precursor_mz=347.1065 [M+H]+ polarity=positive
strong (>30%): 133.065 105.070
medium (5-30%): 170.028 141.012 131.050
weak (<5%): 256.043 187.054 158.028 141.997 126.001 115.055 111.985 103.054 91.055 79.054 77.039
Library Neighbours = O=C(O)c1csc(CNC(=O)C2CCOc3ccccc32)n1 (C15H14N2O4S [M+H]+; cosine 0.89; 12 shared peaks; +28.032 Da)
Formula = C17H18N2O4S
Smiles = CCOC(=O)c1csc(CNC(=O)C2CCOc3ccccc32)n1
Instrument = Bruker timsTOF Pro 2
Collision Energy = 40 eV
Ccs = 181.3
